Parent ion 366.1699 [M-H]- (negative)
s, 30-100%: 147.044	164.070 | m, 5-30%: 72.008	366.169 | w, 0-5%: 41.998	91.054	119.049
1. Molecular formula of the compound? C22H25NO4
2. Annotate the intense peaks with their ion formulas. 164.070 C9H10NO2-, 147.044 C9H7O2-, 72.008 C2H2NO2-
3. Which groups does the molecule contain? carboxylic acid, amide, benzene ring
4. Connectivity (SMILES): CC1(C)CCc2cc(CC(=O)NC(Cc3ccccc3)C(=O)O)ccc2O1
5. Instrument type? Orbitrap ID-X
6. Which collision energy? NCE 20/30/60 merged
